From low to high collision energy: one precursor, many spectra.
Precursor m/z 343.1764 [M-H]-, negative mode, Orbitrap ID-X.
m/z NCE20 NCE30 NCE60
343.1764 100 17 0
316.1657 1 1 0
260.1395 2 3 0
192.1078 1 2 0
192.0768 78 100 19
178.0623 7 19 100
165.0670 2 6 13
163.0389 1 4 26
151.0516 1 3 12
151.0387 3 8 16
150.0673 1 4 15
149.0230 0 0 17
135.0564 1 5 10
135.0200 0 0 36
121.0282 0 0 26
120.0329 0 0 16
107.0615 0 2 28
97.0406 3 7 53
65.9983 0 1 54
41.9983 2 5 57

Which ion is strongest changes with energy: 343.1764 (C18H23N4O3-) at the low end, 178.0623 (C8H8N3O2-) at the high end.
Question: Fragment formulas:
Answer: 192.0768 C9H10N3O2-; 178.0623 C8H8N3O2-; 163.0389 C7H5N3O2-; 151.0387 C6H5N3O2-; 150.0673 C7H8N3O-; 149.0230 C6H3N3O2-; 135.0200 C6H3N2O2-; 121.0282 C5H3N3O-
Question: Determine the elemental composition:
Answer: C18H24N4O3
Question: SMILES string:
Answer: CCc1noc2nc(C)n(CC(=O)NCCC3=CCCCC3)c(=O)c12
